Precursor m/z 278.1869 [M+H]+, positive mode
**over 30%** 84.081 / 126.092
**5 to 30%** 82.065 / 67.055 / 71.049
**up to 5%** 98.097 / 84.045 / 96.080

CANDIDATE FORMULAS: C12H24FN3O3 (-2.0 ppm), C15H23N3O2 (+2.2 ppm), C10H24ClN7 (+5.2 ppm), C8H20FN9O (+7.7 ppm); 7 CHNOPSFCl formulas within 10 ppm
FORMULA: C15H23N3O2
SMILES: Cc1nccn1CC1CCCN1C(=O)CC1(O)CCC1
NAME: 2-(1-hydroxycyclobutyl)-1-{2-[(2-methyl-1H-imidazol-1-yl)methyl]pyrrolidin-1-yl}ethan-1-one
INSTRUMENT: Bruker timsTOF Pro 2
COLLISION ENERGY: 60 eV
CCS: 161.8
